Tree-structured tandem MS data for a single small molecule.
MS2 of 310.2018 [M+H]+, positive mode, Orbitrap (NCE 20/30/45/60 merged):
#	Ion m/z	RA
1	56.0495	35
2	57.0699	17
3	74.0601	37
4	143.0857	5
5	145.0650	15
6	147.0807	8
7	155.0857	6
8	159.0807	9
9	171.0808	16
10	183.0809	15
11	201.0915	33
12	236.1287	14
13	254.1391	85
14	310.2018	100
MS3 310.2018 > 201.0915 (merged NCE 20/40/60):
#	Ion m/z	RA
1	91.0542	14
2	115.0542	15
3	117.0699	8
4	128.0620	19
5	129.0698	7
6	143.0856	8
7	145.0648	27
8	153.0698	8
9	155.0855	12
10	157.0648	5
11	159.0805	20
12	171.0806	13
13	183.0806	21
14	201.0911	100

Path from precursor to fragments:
C17H28NO4+ -(C4H15NO2)-> C13H13O2+
Provide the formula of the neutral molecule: C17H27NO4. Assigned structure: CC(C)(C)NCC(O)COc1cccc2c1CC(O)C(O)C2. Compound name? nadolol.
